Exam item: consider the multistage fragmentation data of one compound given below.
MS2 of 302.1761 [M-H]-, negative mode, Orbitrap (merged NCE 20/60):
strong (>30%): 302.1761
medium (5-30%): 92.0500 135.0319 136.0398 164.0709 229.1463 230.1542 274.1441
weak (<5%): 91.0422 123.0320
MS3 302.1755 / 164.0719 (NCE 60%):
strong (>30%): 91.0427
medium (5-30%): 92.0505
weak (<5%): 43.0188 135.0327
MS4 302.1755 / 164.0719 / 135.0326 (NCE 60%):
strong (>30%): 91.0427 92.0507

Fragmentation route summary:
C18H24NO3-, minus C9H14O gives C9H10NO2-, minus C2H5 gives C7H5NO2-
Q: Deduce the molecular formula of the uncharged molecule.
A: C18H25NO3
Q: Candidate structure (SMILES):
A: CCOC(=O)c1ccc(NC(=O)CCC2CCCCC2)cc1
Q: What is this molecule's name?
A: ethyl 4-[(3-cyclohexylpropanoyl)amino]benzoate
